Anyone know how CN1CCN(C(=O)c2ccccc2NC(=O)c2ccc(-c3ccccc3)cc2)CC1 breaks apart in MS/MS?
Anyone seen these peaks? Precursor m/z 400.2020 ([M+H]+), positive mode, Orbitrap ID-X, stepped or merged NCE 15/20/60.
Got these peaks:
101.107 / 1.00, 181.065 / 0.53, 300.102 / 0.48, 146.023 / 0.32, 400.202 / 0.15, 58.065 / 0.06, 153.070 / 0.05, 99.091 / 0.02
